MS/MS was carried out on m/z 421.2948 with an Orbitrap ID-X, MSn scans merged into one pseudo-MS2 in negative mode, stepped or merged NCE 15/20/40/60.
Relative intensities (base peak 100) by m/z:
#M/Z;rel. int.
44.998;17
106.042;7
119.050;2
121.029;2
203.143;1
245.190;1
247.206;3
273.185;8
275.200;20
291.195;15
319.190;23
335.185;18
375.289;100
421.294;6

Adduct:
[M+HCOO]-
Which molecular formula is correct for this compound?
C24H40O3
Label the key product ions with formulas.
375.289 C24H39O3-; 275.200 C18H27O2-; 273.185 C18H25O2-; 106.042 C7H6O-; 44.998 CHO2-
What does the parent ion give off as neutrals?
CH2O2 (formic acid from the adduct) to 375.289
Compound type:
Lipids and lipid-like molecules > Steroids and steroid derivatives > Bile acids, alcohols and derivatives
Biosynthetic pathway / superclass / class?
Terpenoids; Steroids; Cholane steroids
Translate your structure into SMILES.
CC(CCC(=O)O)C1CCC2C3CCC4CC(O)CCC4(C)C3CCC12C
Name:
Lithocholic acid
Isolated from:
Homo sapiens
